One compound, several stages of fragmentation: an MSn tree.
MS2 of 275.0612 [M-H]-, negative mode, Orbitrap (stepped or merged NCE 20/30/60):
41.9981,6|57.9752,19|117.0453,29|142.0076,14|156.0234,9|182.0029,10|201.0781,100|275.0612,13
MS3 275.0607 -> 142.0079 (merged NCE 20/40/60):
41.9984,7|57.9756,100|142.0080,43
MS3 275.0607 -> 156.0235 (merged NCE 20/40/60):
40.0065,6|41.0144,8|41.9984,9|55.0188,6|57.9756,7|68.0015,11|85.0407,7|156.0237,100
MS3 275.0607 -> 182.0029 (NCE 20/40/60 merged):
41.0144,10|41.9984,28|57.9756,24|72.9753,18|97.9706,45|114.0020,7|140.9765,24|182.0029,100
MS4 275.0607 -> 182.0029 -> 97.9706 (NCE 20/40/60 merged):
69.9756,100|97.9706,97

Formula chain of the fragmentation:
C12H11N4O2S- -(C8H7NO)-> C4H4N3OS-
C12H11N4O2S- -(C7H5NO)-> C5H6N3OS-
C12H11N4O2S- -(C6H7N)-> C6H4N3O2S-
{"formula": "C12H12N4O2S", "smiles": "Cc1n[nH]c(SCC(=O)Nc2ccccc2)nc1=O"}
